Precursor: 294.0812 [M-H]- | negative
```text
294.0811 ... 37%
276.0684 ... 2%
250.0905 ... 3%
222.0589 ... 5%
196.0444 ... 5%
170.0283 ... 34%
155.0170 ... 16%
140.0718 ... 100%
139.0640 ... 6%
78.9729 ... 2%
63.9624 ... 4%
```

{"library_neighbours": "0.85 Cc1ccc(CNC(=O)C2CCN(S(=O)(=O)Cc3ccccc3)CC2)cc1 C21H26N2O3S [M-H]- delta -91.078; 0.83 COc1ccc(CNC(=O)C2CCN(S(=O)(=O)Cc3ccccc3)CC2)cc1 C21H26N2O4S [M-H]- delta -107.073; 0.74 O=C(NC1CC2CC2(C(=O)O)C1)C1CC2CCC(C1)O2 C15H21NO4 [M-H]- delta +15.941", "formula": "C14H17NO4S", "name": "(1RS,1'RS&,2RS,2'RS&)-2'-(phenylmethanesulfonamido)-[1,1'-bi(cyclopropane)]-2-carboxylic acid", "smiles": "O=C(O)C1CC1C1CC1NS(=O)(=O)Cc1ccccc1", "instrument": "Bruker timsTOF Pro 2", "collision_energy": "20 eV", "ccs": "162.7"}
